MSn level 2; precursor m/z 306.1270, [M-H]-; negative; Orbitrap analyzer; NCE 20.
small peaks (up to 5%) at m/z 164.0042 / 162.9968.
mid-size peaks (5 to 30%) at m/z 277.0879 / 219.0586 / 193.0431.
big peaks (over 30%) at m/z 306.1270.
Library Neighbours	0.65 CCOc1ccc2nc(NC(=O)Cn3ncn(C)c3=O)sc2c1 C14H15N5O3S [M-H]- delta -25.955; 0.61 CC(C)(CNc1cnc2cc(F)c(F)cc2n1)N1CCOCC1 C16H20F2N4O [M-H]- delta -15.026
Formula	C15H21N3O2S
Fragments	277.0879 C13H15N3O2S-; 219.0586 C11H11N2OS-; 193.0431 C9H9N2OS-
Neutral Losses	C4H9NO (morpholine) to 219.0586
Class	Benzimidazoles
Groups	tertiary amine; thioether; benzene ring; morpholine; imidazole
Name	Fabomotizole
Smiles	O1CCN(CCSc2nc3ccc(OCC)cc3[nH]2)CC1
